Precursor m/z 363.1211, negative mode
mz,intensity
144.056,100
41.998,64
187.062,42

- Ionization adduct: [M+HCOO]-
- Neutral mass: 318.1229
- Which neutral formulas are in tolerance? C17H14N6O (0.0 ppm), C17H22N2S2 (+1.4 ppm), C15H23ClO5 (-1.6 ppm), C16H18F4O2 (-4.4 ppm), C14H20F2N2O2S (+4.8 ppm); 30 CHNOPSFCl formulas within 5 ppm
- Based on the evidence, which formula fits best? C17H14N6O
- Ion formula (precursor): C18H15N6O3-
- What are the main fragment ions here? 187.062 C9H7N4O-, 41.998 CNO-
- Structural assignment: O=C(NCc1nc2ccccc2[nH]1)c1cc(-c2ccncc2)n[nH]1
- Instrument: Orbitrap ID-X
- Energy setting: 60% (normalized)
